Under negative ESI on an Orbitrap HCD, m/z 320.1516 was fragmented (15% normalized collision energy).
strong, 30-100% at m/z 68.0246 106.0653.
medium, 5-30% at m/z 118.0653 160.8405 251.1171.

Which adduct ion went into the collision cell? [M-H]-
Possible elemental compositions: C10H20F5N5O (+0.2 ppm), C18H19N5O (-0.3 ppm), C10H21ClFN9 (-1.2 ppm), C18H27NS2 (+1.2 ppm), C15H20FN5O2 (-3.8 ppm); 13 CHNOPSFCl formulas within 5 ppm
Neutral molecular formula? C18H19N5O
Key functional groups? urea, benzene ring
Assigned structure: Cc1cccc(NC(=O)NC(Cn2nccn2)c2ccccc2)c1
